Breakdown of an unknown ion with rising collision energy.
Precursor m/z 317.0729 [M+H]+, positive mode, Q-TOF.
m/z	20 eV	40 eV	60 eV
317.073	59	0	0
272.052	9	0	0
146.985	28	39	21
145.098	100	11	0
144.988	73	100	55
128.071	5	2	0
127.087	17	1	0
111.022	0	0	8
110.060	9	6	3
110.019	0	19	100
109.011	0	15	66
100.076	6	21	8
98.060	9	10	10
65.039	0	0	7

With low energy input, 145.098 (C6H13N2O2+) is the prominent product ion; with high energy input, 110.019 (C6H6S+) is.
1. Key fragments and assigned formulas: 145.098 C6H13N2O2+; 144.988 C6H6ClS+; 127.087 C6H11N2O+; 110.019 C6H6S+; 109.011 C6H5S+; 100.076 C5H10NO+; 98.060 C5H8NO+
2. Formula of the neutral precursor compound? C13H17ClN2O3S
3. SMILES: CC(C(=O)N1CCC(O)(C(N)=O)CC1)c1ccc(Cl)s1
